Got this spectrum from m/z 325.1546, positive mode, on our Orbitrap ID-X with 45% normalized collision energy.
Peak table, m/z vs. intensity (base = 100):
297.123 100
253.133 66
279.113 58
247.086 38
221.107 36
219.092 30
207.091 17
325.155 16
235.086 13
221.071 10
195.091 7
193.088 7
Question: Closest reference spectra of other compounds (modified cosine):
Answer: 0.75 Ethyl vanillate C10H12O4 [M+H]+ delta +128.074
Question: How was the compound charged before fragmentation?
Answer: [M+H]+
Question: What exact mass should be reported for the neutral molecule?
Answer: 324.1474
Question: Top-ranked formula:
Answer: C19H20N2O3
Question: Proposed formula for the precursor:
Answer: C19H21N2O3+
Question: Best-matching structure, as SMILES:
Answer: CCOC(=O)c1cnc2c(ccc3ccccc32)c1NCCOC
